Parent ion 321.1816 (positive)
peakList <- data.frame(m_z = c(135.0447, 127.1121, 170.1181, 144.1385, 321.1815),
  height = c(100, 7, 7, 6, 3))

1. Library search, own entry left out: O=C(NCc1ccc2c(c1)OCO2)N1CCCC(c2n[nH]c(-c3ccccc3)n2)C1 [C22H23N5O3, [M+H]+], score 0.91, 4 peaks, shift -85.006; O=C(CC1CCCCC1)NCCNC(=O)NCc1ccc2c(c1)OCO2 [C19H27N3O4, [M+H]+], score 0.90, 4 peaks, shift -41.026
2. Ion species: [M+H]+
3. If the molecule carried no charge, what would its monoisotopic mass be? 320.1736
4. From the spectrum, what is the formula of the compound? C17H24N2O4
5. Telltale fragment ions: 135.0447 = methylenedioxybenzyl or methoxybenzoyl
6. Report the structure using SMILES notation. O=C(NCCCC1CCCCO1)NCc1ccc2c(c1)OCO2
7. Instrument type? Bruker timsTOF Pro 2
8. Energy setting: 20 eV
9. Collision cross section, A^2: 177.3
